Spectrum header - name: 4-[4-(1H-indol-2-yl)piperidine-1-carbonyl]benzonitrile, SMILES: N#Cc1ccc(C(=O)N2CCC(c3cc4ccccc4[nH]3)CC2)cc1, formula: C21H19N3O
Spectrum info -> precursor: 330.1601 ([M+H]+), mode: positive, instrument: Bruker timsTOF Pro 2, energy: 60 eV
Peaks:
<mz_array>74.015 102.034 118.065 130.029 130.041 167.074</mz_array>
<intensity_array>4 100 3 58 33 4</intensity_array>
